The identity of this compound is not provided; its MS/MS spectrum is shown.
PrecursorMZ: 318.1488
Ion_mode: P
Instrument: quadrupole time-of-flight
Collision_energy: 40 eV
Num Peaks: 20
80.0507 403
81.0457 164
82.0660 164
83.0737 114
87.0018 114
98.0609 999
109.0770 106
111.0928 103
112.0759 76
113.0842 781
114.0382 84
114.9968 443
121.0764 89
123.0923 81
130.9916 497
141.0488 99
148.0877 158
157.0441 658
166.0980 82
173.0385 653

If [M+H]+ is correct, the neutral compound is 318.1488 - 1.0073 = 317.1415 Da.
How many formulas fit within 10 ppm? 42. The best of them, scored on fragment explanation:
C12H21FN5O2P -0.5 ppm, 80%
C11H17F2N7O2 +1.1 ppm, 81%
C13H23N3O4S +1.9 ppm, 100%
C11H20FN7OS -5.9 ppm, 80%
C11H17F2N7O2 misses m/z 130.9916; C13H23N3O4S gets it as C3H3N2O2S+.
The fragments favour C13H23N3O4S (+1.9 ppm; RDBE 4).
Reading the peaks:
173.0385 C6H9N2O2S+, loss of C7H15NO2
157.0441 C6H9N2OS+, loss of C7H15NO3
130.9916 C3H3N2O2S+, loss of C10H21NO2
114.9968 C3H3N2OS+, loss of C10H21NO3
113.0842 C6H11NO+, loss of C7H13N2O3S
98.0609 C5H8NO+, loss of C8H16N2O3S
87.0018 C2H3N2S+, loss of C11H21NO4
82.0660 C5H8N+, loss of C8H16N2O4S
80.0507 C5H6N+, loss of C8H18N2O4S
Cleaved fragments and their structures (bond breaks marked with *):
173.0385 *S(=O)(=O)c1cn(C(C)C)cn1
130.9916 *n1cnc(S(*)(=O)=O)c1
98.0609 *C1CC(OC)CN1*
The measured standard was 4-{[(2S,4S)-4-methoxy-2-(methoxymethyl)pyrrolidin-1-yl]sulfonyl}-1-(propan-2-yl)-1H-imidazole (C13H23N3O4S), SMILES COCC1CC(OC)CN1S(=O)(=O)c1cn(C(C)C)cn1.
